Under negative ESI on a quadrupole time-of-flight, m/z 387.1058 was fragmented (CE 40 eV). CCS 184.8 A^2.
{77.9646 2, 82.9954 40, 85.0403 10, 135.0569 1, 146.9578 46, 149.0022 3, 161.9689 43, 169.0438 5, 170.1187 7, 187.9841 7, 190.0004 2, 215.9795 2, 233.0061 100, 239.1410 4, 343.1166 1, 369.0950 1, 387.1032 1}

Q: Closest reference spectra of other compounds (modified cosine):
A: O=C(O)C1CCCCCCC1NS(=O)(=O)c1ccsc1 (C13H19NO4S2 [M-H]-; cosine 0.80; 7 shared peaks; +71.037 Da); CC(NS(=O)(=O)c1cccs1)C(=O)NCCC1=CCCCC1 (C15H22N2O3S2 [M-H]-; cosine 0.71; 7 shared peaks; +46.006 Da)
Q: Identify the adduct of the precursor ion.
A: [M-H]-
Q: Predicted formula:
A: C16H24N2O5S2
Q: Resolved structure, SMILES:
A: CC(NS(=O)(=O)c1cccs1)C(=O)NC1CCCCCCC1C(=O)O
